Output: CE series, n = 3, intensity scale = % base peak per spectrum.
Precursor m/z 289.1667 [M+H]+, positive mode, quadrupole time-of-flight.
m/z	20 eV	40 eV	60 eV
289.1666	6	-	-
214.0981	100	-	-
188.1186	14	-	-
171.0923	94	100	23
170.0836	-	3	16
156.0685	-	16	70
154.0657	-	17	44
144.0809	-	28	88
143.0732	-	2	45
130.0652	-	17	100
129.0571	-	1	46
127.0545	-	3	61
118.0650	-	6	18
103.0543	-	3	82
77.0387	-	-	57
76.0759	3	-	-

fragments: 214.0981 C12H12N3O+, 188.1186 C11H14N3+, 171.0923 C11H11N2+, 170.0836 C11H10N2+, 156.0685 C10H8N2+, 154.0657 C11H8N+, 118.0650 C8H8N+, 77.0387 C6H5+
formula: C15H20N4O2
smiles: Cc1ccn(-c2ccccc2CNC(=O)NCC(C)O)n1
